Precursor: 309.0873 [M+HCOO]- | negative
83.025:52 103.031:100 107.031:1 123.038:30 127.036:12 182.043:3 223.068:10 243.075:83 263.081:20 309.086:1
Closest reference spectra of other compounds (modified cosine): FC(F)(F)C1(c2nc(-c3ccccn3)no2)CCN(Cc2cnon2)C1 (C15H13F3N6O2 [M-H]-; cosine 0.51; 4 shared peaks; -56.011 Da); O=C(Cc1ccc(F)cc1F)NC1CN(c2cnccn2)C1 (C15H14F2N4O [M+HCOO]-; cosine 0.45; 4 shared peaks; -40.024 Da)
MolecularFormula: C11H12F4N2O
Structure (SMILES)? O=C(NCCc1ccc(F)c(F)c1)NCC(F)F
Instrument: Bruker timsTOF Pro 2
Collision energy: stepped 20/40/60 eV
Collision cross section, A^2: 163.8
